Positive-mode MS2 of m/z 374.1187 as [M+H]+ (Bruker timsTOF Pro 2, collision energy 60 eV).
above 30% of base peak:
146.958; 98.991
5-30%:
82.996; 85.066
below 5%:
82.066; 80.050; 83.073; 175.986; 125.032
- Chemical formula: C15H23N3O4S2
- Please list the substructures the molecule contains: methoxy; sulfonamide; urea; pyrrolidine; thiophene
- SMILES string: COC1CC(NC(=O)NCC2CCN(S(=O)(=O)c3cccs3)C2)C1
- Which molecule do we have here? 3-[(1r,3r)-3-methoxycyclobutyl]-1-{[1-(thiophene-2-sulfonyl)pyrrolidin-3-yl]methyl}urea
